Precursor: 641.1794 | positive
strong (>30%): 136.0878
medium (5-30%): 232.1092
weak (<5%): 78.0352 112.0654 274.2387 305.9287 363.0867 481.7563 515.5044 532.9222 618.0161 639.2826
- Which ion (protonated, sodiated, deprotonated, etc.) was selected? [2M+Na]+
- If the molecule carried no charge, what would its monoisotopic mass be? 309.0947
- Based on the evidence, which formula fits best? C14H16FN3O2S
- Can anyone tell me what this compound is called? N-[2-(dimethylamino)pyridin-3-yl]-1-(2-fluorophenyl)methanesulfonamide
- Proposed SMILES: CN(C)c1ncccc1NS(=O)(=O)Cc1ccccc1F
- Instrument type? Bruker timsTOF Pro 2
- CE: 60 eV
- CCS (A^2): 230.7
